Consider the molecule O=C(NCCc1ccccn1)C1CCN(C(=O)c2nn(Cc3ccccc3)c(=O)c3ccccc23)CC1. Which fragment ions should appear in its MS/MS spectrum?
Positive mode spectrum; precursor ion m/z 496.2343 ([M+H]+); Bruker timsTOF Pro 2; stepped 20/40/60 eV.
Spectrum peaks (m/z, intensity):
[78.0345 ... 3 = C5H4N+; 91.0548 ... 36 = C7H7+; 106.0655 ... 78 = C7H8N+; 123.0921 ... 6 = C7H11N2+; 130.0293 ... 21 = C8H4NO+; 179.0857 ... 3; 207.0830 ... 2; 235.0874 ... 4 = C15H11N2O+; 263.0822 ... 38 = C16H11N2O2+; 281.0928 ... 3 = C16H13N2O3+; 292.1090 ... 2 = C17H14N3O2+; 346.1559 ... 10 = C21H20N3O2+; 496.2357 ... 100 = C29H30N5O3+]
CCS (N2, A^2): 210.6
